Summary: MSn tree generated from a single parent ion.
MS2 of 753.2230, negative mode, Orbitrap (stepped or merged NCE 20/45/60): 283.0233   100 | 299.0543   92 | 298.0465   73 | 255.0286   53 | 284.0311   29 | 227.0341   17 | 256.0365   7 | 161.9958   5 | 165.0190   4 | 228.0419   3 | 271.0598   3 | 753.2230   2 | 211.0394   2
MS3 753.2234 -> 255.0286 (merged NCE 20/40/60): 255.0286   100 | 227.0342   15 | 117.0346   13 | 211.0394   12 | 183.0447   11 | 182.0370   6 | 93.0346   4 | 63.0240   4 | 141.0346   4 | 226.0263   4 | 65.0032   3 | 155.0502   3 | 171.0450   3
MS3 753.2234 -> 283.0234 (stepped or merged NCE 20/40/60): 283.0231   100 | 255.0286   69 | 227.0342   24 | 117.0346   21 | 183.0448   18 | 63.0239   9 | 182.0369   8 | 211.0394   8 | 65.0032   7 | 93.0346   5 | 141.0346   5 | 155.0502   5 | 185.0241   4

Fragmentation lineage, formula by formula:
C34H41O19- -(C20H34O14)-> C14H7O5-
C34H41O19- -(C19H34O13)-> C15H7O6-
- What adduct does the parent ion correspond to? [M-H]-
- Give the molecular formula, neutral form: C34H42O19
- Into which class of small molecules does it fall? Phenylpropanoids and polyketides > Flavonoids > Flavonoid glycosides
- Natural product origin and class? Shikimates and Phenylpropanoids > Flavonoids
- Substance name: Catharticin
- Top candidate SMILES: COc1cc(O)c2c(=O)c(OC3OC(COC4OC(C)C(O)C(OC5OC(C)C(O)C(O)C5O)C4O)C(O)C(O)C3O)c(-c3ccc(O)cc3)oc2c1
- Taxa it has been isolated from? Rhamnus thymifolius, Rhamnus disperma, Rhamnus cathartica
